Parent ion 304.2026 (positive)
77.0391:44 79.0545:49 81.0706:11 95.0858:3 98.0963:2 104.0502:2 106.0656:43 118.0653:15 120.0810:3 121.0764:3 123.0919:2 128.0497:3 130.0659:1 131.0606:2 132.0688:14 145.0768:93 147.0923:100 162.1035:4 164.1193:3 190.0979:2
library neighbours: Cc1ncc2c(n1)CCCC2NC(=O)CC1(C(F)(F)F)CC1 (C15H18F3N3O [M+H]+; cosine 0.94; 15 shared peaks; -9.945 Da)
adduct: [M+H]+
neutral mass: 303.1947
formula: C17H25N3O2
smiles: Cc1ncc2c(n1)CCCC2NC(=O)CC1(O)CCCCC1
name: 2-(1-hydroxycyclohexyl)-N-(2-methyl-5,6,7,8-tetrahydroquinazolin-5-yl)acetamide
instrument: Bruker timsTOF Pro 2
collision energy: 60 eV
ccs: 176.7
